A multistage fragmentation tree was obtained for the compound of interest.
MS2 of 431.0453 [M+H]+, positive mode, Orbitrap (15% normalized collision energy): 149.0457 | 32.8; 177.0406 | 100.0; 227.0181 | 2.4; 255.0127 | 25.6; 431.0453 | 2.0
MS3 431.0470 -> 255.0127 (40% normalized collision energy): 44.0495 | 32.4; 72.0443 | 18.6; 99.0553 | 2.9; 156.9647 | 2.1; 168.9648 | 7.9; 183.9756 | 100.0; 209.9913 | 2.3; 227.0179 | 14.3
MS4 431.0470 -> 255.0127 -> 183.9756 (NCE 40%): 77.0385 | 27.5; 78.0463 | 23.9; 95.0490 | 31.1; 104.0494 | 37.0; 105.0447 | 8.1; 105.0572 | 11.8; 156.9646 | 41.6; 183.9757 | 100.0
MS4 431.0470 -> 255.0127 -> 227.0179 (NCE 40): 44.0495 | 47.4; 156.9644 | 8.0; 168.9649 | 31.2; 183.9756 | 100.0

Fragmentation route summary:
C17H16BrN6O3+ -(C7H4N4O2)-> C10H12BrN2O+ -(C3H5NO)-> C7H7BrN+
C17H16BrN6O3+ -(C7H4N4O2)-> C10H12BrN2O+ -(CO)-> C9H12BrN2+
{"formula": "C17H15BrN6O3", "smiles": "O=C1NCCN(C(=O)Cn2ncn3nccc3c2=O)C1c1ccccc1Br"}
